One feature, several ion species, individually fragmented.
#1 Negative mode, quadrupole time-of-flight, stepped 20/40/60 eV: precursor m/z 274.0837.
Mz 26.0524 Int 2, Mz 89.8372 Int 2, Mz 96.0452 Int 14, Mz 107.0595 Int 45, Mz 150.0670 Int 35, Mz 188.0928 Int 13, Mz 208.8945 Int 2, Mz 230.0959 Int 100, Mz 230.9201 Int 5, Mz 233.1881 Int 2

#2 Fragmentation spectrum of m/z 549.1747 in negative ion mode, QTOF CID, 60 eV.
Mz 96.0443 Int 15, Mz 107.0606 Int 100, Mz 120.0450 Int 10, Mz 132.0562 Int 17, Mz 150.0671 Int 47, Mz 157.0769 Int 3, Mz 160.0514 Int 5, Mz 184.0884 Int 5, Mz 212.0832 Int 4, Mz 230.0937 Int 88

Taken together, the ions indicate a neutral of 275.0910 from 274.0837 as [M-H]-, 275.0910 from 549.1747 as [2M-H]-.
Formula	C13H13N3O4
Fragments	from the [M-H]- precursor, 150.0670 C7H8N3O-, 107.0595 C6H7N2-, 96.0452 C5H6NO-
Smiles	N(Cc1ccc(C(=O)O)o1)C(=O)c1cc(C2CC2)[nH]n1
